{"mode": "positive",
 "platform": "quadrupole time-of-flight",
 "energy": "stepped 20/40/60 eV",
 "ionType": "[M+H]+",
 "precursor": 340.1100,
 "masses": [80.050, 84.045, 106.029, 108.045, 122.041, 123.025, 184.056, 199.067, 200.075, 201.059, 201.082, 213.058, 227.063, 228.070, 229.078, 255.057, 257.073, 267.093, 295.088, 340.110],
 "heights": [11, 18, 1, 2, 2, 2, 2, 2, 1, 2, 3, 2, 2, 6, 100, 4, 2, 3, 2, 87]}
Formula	C18H14FN3O3
Smiles	O=C1CCC(C(=O)Nc2ccc3nc(-c4ccc(F)cc4)oc3c2)N1
